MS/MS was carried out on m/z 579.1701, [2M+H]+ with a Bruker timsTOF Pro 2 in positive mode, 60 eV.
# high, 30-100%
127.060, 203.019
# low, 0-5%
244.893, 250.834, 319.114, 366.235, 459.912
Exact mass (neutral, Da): 289.0806. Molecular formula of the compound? C12H19NO3S2. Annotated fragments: 203.019 C8H11O2S2+. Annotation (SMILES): c1(S(=O)(=O)N2CC(C)(O)C2)ccc(C(C)(C)C)s1.
